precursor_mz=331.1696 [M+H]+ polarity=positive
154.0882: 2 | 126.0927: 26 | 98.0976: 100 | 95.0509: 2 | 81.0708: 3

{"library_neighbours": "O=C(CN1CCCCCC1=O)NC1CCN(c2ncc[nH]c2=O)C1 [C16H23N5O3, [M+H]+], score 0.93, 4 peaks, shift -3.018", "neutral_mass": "330.1613", "candidate_formulas": "C17H28Cl2N2 (-1.9 ppm), C15H26N2O4S (+3.0 ppm), C18H23ClN4 (+3.6 ppm), C17H24F2O4 (-5.9 ppm), C15H27ClN4S (-6.6 ppm); 47 CHNOPSFCl formulas within 10 ppm", "formula": "C15H26N2O4S", "name": "1-{2-[3-(methanesulfonylmethyl)piperidin-1-yl]-2-oxoethyl}azepan-2-one", "smiles": "CS(=O)(=O)CC1CCCN(C(=O)CN2CCCCCC2=O)C1", "instrument": "Bruker timsTOF Pro 2", "collision_energy": "60 eV", "ccs": "171.6"}
